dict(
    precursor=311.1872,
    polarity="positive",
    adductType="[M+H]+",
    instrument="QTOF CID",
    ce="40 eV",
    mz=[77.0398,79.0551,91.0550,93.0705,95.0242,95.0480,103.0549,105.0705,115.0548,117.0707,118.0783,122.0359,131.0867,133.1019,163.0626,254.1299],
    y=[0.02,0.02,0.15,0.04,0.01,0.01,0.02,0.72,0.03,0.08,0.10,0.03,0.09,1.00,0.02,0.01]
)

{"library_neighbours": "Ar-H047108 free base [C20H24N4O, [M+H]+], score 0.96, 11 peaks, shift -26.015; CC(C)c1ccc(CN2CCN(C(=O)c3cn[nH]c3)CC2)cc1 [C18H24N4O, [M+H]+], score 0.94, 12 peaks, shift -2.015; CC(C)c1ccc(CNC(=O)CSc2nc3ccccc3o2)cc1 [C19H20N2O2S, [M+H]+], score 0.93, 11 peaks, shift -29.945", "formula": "C18H22N4O", "rdbe": "10", "smiles": "N(Cc1ccc(C(C)C)cc1)(C(=O)c1cncnc1N)C1CC1"}
